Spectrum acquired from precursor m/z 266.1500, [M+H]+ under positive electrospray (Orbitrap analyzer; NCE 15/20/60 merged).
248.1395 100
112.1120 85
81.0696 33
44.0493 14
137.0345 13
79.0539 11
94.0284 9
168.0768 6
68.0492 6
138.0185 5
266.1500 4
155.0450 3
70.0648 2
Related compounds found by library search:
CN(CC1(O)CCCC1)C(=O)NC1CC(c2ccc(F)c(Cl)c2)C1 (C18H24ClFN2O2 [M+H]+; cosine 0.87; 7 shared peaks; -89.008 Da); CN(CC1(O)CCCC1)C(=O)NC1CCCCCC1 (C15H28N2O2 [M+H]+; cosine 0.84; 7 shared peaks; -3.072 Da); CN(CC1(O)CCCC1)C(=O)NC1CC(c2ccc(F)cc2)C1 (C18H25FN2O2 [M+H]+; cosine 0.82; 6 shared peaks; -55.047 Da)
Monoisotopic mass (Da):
265.1426
Which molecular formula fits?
C13H19N3O3
Peak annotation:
248.1395 C13H18N3O2+, 168.0768 C7H10N3O2+, 137.0345 C6H5N2O2+, 112.1120 C7H14N+, 94.0284 C5H4NO+, 81.0696 C6H9+, 79.0539 C6H7+, 44.0493 C2H6N+
Neutral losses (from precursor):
H2O (water) to 248.1395
Q: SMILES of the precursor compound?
CN(CC1(O)CCCC1)C(=O)c1cc(C(N)=O)c[nH]1
